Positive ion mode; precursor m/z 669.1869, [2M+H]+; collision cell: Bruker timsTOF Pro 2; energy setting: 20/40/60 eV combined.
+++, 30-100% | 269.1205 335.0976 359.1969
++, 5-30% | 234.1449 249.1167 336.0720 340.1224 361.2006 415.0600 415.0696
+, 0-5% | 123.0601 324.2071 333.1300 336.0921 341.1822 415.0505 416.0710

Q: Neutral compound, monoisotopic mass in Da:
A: 334.0900
Q: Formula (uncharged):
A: C15H15FN4O2S
Q: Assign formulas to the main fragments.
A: 123.0601 C8H8F+
Q: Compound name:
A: N-(4-cyano-3-cyclopropyl-1H-pyrazol-5-yl)-4-fluoro-3,5-dimethylbenzene-1-sulfonamide
Q: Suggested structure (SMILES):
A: Cc1cc(S(=O)(=O)Nc2[nH]nc(C3CC3)c2C#N)cc(C)c1F
